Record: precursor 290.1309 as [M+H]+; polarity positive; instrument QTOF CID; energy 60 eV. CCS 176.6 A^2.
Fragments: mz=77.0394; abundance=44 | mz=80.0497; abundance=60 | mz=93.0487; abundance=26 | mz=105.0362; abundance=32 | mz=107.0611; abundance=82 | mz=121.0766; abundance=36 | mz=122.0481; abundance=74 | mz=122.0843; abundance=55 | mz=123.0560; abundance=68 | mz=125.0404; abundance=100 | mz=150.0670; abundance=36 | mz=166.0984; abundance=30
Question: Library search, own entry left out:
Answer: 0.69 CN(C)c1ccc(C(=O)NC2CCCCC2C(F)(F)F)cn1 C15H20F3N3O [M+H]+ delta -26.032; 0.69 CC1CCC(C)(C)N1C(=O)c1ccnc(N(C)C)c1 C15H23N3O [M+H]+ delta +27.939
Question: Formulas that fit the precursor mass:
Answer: C9H22Cl2FN5 (0.0 ppm), C14H21ClFNO2 (-3.0 ppm), C15H16FN3O2 (+3.3 ppm); 24 CHNOPSFCl formulas within 10 ppm
Question: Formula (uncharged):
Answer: C15H16FN3O2
Question: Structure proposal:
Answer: CN(C)c1cc(C(=O)NCc2ccc(O)c(F)c2)ccn1
